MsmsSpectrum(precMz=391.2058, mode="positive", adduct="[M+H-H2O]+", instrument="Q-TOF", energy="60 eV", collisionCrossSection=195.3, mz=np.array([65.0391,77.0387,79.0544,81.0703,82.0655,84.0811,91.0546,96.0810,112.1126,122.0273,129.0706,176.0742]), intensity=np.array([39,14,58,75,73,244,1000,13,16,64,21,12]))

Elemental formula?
C21H32N2O4S
Assign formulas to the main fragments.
91.0546 C7H7+, 84.0811 C5H10N+, 81.0703 C6H9+
Motif-indicating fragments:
91.0546 = benzyl/tropylium; 84.0811 = tetrahydropyridinium (piperidine type)
SMILES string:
CCS(=O)(=O)N1CCC(C(=O)N(Cc2ccccc2)CC2(O)CCCC2)CC1
